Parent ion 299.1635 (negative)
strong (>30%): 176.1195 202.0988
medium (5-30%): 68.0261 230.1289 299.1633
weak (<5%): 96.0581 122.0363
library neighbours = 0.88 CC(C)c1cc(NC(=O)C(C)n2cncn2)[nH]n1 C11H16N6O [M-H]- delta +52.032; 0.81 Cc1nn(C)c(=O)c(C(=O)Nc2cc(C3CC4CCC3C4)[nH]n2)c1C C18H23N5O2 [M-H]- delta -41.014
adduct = [M-H]-
formula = C15H20N6O
fragments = 202.0988 C11H12N3O-, 176.1195 C10H14N3-, 68.0261 C2H2N3-
rdbe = 9
smiles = CC(C(=O)Nc1cc(C2CC3CCC2C3)[nH]n1)n1cncn1
name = N-(5-{bicyclo[2.2.1]heptan-2-yl}-1H-pyrazol-3-yl)-2-(1H-1,2,4-triazol-1-yl)propanamide
instrument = Bruker timsTOF Pro 2
collision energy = 40 eV
ccs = 178.8
